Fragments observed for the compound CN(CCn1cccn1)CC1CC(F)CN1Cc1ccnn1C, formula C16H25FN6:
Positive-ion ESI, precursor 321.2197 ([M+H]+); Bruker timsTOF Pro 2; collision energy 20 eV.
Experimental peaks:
# 30-100%
196.1253
# 5-30%
321.2200 95.0607
# 0-5%
159.1298
Collision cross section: 166.3
